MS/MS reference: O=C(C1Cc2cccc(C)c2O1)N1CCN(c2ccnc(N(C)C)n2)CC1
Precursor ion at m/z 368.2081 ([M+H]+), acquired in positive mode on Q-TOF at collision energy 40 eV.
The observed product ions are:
- s (30-100%): 105.070 [C8H9+]; 133.065 [C9H9O+]; 165.114 [C8H13N4+]; 208.156 [C10H18N5+]
- m (5-30%): 139.098 [C6H11N4+]; 191.130 [C10H15N4+]; 204.103 [C12H14NO2+]; 368.208 [C20H26N5O2+]
- w (0-5%): 161.060 [C10H9O2+]; 192.127; 206.141 [C10H16N5+]; 234.135 [C11H16N5O+]
